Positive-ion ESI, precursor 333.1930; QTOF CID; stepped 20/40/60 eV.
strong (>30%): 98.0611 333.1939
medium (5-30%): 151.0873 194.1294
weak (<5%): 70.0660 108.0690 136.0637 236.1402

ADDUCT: [M+H]+
NEUTRAL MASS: 332.1848
PRECURSOR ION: C17H25N4O3+
FRAGMENTS: 236.1402 C12H18N3O2+; 194.1294 C10H16N3O+; 151.0873 C8H11N2O+; 136.0637 C7H8N2O+; 98.0611 C5H8NO+; 70.0660 C4H8N+
DIAGNOSTIC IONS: 70.0660 = pyrrolinium (proline/pyrrolidine immonium)
FORMULA: C17H24N4O3
RDBE: 8
GROUPS: amide, lactam, methoxy, aniline nitrogen, pyridine, piperazine
NAME: 5-{2-[4-(5-methoxypyridin-2-yl)piperazin-1-yl]-2-oxoethyl}-1-methylpyrrolidin-2-one
SMILES: N1(c2ccc(OC)cn2)CCN(C(=O)CC2CCC(=O)N2C)CC1
